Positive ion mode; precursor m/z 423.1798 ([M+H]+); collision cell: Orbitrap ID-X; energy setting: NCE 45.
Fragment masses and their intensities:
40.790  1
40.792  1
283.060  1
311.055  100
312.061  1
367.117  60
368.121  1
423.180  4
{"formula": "C25H26O6", "fragments": "367.117 C21H19O6+; 311.055 C17H11O6+", "neutral_losses": "C4H8 (butene) to 367.117", "rdbe": "13", "class": "Flavonoids", "groups": "phenol; benzene ring; prenyl", "smiles": "CC(C)=CCc1cc(-c2cc(=O)c3c(O)cc(O)c(CC=C(C)C)c3o2)cc(O)c1O", "name": "Epimedokoreanin B"}
